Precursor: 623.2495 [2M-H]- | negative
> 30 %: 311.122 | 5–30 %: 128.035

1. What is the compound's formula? C15H18F2N2O3
2. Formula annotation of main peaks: 128.035 C5H6NO3-
3. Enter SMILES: CC(CNC(=O)N1CCc2c(F)cc(F)cc2C1C)C(=O)O
4. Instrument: Bruker timsTOF Pro 2
5. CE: 40 eV
6. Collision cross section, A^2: 233.9
